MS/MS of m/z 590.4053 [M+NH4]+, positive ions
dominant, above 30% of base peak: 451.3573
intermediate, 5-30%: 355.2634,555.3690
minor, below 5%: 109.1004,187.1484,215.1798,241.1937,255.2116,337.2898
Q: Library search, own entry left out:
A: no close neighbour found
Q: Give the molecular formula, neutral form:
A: C34H52O7
Q: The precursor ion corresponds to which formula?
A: C34H56NO7+
Q: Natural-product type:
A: Terpenoids > Triterpenoids > Lanostane, Tirucallane and Euphane triterpenoids
Q: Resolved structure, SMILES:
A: C=C(CCC(C)C1CCC2(C)C3=C(CC(O)C12C)C1(C)CCC(OC(=O)CC(=O)O)C(C)(C)C1CC3)C(C)C(=O)O
Q: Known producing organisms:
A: Piptoporus betulinus
Q: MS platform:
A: Orbitrap ID-X
Q: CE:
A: NCE 20%
